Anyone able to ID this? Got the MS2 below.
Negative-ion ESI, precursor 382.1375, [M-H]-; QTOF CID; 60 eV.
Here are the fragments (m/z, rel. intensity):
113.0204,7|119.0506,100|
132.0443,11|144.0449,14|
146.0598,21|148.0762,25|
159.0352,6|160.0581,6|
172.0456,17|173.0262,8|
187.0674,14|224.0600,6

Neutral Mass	383.1445
Precursor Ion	C21H18F2N3O2-
Fragments	148.0762 C9H10NO-, 146.0598 C9H8NO-, 119.0506 C8H7O-
Formula	C21H19F2N3O2
Rdbe	13
Groups	amide; phenol; benzene ring; pyrazole; aryl fluoride
Smiles	c1(C)c(C(=O)N2CCc3ccc(O)cc3C2)c(C)nn1-c1ccc(F)cc1F
